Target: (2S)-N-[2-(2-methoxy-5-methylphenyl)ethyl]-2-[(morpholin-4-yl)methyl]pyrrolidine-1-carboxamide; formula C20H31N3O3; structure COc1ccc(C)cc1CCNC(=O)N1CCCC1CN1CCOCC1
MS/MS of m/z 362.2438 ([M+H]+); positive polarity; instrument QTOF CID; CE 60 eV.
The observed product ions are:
dominant [> 30 %]: 84.0818; 91.0548; 117.0705; 119.0861; 134.0733; 149.0969 | intermediate [5–30 %]: 93.0706; 100.0762; 103.0548; 104.0624; 112.0762; 115.0549; 139.0871 | minor [≤ 5 %]: 77.0397; 119.0499; 133.0657
